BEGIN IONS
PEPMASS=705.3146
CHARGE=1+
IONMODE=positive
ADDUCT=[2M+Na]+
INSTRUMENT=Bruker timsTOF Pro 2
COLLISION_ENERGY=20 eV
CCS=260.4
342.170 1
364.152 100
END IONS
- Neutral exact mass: 341.1627
- Provide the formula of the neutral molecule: C20H23NO4
- Interpreted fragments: 364.152 C20H23NNaO4+
